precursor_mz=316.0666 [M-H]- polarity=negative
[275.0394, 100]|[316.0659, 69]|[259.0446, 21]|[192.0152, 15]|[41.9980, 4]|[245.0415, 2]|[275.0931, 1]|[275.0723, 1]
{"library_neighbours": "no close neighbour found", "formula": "C14H12FN5OS", "class": "Azoles / Thiazoles", "groups": "benzene ring, thiazole, aryl fluoride", "smiles": "CC(=NNc1nc(-c2ccc(F)cc2)cs1)c1nonc1C", "instrument": "Orbitrap ID-X", "collision_energy": "20% (normalized)"}
